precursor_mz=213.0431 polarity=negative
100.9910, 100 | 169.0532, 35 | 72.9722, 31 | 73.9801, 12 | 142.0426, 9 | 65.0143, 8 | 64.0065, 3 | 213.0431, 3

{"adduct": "[M-H]-", "neutral_mass": "214.0509", "candidate_formulas": "C7H7FN4O3 (+0.7 ppm), C4H12Cl2N6 (+1.5 ppm), C8H11N2O3P (-1.6 ppm), C9H11ClN2O2 (-2.5 ppm); 7 CHNOPSFCl formulas within 5 ppm", "formula": "C9H11ClN2O2", "precursor_ion": "C9H10ClN2O2-", "neutral_losses": "CO2 (carbon dioxide) to 169.0532", "rdbe": "5", "smiles": "O=C(O)c1c(Cl)cnn1C1CCCC1", "instrument": "Orbitrap ID-X, MSn scans merged into one pseudo-MS2", "collision_energy": "merged NCE 15/20/40/60"}
